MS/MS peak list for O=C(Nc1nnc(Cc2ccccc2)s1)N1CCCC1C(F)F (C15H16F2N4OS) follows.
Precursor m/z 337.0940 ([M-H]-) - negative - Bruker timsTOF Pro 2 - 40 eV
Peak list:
100.057 120 C5H7FN-
116.050 126
120.020 137
148.051 956
168.058 999
188.064 752
297.082 102 C15H13N4OS-
317.089 142 C15H14FN4OS-
